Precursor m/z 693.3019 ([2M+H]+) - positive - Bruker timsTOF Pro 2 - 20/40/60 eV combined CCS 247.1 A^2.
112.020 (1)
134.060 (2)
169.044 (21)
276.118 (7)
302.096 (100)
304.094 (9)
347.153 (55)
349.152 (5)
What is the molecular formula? C17H22N4O2S. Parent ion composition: C34H45N8O4S2+. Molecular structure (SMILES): CCNC(=O)c1ccc(NCc2csc(CC(=O)NC)n2)c(C)c1.
